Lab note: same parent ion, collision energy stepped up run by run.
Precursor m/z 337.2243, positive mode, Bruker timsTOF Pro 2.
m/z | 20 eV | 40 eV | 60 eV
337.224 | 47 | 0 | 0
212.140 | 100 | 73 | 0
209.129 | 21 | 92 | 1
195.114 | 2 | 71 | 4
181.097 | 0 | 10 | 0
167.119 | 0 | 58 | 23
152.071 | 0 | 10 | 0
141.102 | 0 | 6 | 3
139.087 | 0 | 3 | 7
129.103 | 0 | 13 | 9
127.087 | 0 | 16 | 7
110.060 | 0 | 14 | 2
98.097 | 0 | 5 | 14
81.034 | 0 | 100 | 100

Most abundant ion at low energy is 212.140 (C10H18N3O2+); at high energy it is 81.034 (C5H5O+).
- Which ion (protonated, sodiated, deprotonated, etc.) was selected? [M+H]+
- Write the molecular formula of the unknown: C17H28N4O3
- Structure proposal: C(c1ccoc1)N(CC)C(=O)NCCCN1CCCC(C(N)=O)C1
- Annotated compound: 1-[3-({ethyl[(furan-3-yl)methyl]carbamoyl}amino)propyl]piperidine-3-carboxamide
